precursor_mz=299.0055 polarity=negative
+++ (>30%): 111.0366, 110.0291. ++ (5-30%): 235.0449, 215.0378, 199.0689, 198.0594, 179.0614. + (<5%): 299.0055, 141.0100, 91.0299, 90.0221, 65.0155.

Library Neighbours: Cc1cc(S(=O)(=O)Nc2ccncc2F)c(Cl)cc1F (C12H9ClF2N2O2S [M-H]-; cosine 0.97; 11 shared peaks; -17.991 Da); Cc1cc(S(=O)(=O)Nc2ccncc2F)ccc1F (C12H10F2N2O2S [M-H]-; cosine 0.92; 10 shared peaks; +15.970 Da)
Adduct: [M-H]-
Candidate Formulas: C9H14Cl2F4S (-0.5 ppm), C12H10ClFN2O2S (-2.6 ppm), C7H4F4N4O5 (+3.3 ppm), C12H7ClF2N2O3 (+4.8 ppm), C10H9ClF4N2S (+5.6 ppm); 75 CHNOPSFCl formulas within 10 ppm
Formula: C12H10ClFN2O2S
Fragments: 111.0366 C5H4FN2-; 91.0299 C5H3N2-; 90.0221 C5H2N2-
Groups: sulfonamide; benzene ring; pyridine; aryl fluoride; aryl chloride
Smiles: Cc1ccc(Cl)c(S(=O)(=O)Nc2ccncc2F)c1
Instrument: Bruker timsTOF Pro 2
Collision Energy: 40 eV
Ccs: 160.0
